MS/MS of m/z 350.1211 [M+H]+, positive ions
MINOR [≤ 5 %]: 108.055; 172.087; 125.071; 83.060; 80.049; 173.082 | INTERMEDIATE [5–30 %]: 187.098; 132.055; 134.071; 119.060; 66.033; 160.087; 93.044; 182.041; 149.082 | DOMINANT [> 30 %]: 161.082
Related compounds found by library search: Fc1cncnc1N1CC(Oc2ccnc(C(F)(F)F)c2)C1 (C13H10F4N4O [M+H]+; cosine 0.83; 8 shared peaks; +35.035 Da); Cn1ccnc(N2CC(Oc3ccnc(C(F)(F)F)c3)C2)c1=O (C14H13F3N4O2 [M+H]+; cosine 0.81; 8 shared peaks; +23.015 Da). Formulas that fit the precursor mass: C13H20F5NO2S (+1.0 ppm), C18H20FNO3S (-2.8 ppm), C9H22F2N5O3PS (-3.1 ppm), C16H14F3N5O (-3.5 ppm); 42 CHNOPSFCl formulas within 5 ppm. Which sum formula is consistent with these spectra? C16H14F3N5O. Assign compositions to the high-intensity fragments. 187.098 C10H11N4+; 161.082 C8H9N4+; 132.055 C7H6N3+. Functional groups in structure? pyridine; pyrazole; pyrimidine; trifluoromethyl. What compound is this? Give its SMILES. Cc1cc(N2CC(Oc3ccnc(C(F)(F)F)c3)C2)n2nccc2n1. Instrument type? Orbitrap ID-X. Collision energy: NCE 60.
